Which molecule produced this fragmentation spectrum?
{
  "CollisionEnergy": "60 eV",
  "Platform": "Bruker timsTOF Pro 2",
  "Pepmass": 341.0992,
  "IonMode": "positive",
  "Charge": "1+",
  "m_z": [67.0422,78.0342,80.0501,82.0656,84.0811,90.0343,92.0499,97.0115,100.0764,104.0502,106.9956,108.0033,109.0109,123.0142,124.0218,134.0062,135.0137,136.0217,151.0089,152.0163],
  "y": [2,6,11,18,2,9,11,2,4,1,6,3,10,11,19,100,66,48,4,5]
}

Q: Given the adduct [M+H]+, what is the neutral mass? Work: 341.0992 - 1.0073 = 340.0919 Da.
Accurate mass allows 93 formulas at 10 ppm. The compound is C15H20N2O3S2 (+1.1 ppm, 7 rings plus double bonds).
Annotated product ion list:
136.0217 C7H6NS+, loss of C8H15NO3S
135.0137 C7H5NS+, loss of C8H16NO3S
134.0062 C7H4NS+, loss of C8H17NO3S
100.0764 C5H10NO+, loss of C10H11NO2S2
92.0499 C6H6N+, loss of C9H15NO3S2
82.0656 C5H8N+, loss of C10H13NO3S2
80.0501 C5H6N+, loss of C10H15NO3S2
78.0342 C5H4N+, loss of C10H17NO3S2
Interpreted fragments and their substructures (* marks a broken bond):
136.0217 *c1cnc2ccsc2c1
135.0137 *c1cnc2ccsc2c1
134.0062 *c1cnc2ccsc2c1
100.0764 *OC1CCCN(*)C1
Verdict: S(=O)(=O)(c1cnc2ccsc2c1)N1CCCC(OCCC)C1 (formula C15H20N2O3S2).
